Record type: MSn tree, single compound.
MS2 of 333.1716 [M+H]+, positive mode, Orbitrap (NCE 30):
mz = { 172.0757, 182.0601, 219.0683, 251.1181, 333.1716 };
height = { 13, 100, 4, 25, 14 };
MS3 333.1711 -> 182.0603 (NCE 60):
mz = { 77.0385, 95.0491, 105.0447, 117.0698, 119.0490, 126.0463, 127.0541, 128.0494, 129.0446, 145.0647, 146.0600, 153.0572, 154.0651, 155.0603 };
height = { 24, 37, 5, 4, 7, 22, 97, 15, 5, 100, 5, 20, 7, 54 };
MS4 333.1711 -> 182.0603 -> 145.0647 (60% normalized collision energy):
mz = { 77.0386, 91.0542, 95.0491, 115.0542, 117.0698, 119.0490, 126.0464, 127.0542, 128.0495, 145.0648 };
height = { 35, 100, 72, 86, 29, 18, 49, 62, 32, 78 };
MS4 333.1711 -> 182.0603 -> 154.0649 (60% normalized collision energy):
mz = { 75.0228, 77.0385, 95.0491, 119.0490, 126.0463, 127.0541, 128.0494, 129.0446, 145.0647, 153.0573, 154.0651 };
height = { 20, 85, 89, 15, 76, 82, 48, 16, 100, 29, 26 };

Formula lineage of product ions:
C20H21N4O+ -(C8H13N3)-> C12H8NO+ -(CO)-> C11H8N+
- Elemental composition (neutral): C20H20N4O
- Report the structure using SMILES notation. C1C(n2cc(C)cn2)CCN1C(=O)c1cncc(-c2ccccc2)c1
